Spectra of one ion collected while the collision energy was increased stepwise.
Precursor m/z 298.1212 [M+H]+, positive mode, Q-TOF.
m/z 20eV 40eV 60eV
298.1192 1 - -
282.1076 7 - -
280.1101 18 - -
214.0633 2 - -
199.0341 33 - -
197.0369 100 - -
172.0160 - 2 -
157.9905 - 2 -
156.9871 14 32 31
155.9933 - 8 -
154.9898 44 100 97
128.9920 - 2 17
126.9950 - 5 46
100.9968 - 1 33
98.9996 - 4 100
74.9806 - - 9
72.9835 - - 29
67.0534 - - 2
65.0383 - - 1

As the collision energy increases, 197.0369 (C10H10ClO2+) gives way to 98.9996 (C5H4Cl+) as the dominant ion.
FORMULA	C15H20ClNO3
SMILES	CC(C)Oc1ccc(C(=O)NC2CC(C)(O)C2)c(Cl)c1
